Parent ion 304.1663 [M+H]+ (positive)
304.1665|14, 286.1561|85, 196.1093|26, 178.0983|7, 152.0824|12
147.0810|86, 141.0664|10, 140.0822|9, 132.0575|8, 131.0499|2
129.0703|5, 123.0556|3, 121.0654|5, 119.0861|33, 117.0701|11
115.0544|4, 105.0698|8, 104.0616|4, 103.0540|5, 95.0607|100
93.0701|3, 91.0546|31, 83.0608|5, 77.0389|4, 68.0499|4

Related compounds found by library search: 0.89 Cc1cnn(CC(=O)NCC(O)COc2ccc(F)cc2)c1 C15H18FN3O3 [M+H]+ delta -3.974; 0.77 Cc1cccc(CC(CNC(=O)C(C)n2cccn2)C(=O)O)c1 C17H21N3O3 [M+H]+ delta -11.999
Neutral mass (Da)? 303.1583
Which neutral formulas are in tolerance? C13H22FN3O4 (-1.4 ppm), C16H21N3O3 (+2.4 ppm), C14H18FN7 (-5.8 ppm); 20 CHNOPSFCl formulas within 10 ppm
Determine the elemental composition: C16H21N3O3
What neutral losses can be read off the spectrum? H2O (water) to 286.1561
RDBE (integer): 8
Present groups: amide; alcohol; benzene ring; pyrazole
Connectivity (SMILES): Cc1cccc(OCC(O)CNC(=O)Cn2cc(C)cn2)c1
Instrument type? Bruker timsTOF Pro 2
CE: stepped 20/40/60 eV
CCS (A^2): 171.1
